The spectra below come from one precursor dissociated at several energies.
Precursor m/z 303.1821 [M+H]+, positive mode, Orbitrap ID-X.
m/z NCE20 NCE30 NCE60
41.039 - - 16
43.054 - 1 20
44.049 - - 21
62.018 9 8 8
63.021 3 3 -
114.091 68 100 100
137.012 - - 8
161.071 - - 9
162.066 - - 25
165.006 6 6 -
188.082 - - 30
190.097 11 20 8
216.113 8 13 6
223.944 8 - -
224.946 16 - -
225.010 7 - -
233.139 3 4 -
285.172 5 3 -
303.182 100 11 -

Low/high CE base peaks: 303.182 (C16H23N4O2+) / 114.091 (C6H12NO+).
Question: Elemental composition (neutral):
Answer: C16H22N4O2
Question: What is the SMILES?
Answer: CCn1c(=O)c(NCCNC(=O)C(C)C)nc2ccccc21
